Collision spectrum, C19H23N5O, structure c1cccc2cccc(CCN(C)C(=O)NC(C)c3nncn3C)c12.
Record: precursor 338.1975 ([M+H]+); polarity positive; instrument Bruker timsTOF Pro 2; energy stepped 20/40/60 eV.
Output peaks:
{"mz_array": [153.0775,110.0723,186.1283,155.0864,338.1980,84.0570,212.1076,127.0549],
 "intensity_array": [100,73,72,55,10,5,4,3],
 "ann": ["C6H9N4O+","C5H8N3+","C13H16N+","C12H11+","C19H24N5O+","C3H6N3+","C14H14NO+","C10H7+"]}
Ion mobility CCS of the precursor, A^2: 171.5
